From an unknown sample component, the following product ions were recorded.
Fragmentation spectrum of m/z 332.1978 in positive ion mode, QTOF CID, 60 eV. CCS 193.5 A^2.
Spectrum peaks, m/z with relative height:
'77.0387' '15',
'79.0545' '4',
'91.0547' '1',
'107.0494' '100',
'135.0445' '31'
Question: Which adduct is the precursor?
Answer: [M+H]+
Question: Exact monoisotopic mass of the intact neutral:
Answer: 331.1896
Question: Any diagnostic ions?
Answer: 77.0387 = phenyl
Question: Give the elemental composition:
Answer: C18H25N3O3
Question: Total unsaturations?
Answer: 8
Question: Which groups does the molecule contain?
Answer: ester; aniline nitrogen; benzene ring
Question: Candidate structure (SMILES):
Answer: CC(C)(C)OC(=O)c1ccc(CNc2nnc(C(C)(C)C)o2)cc1
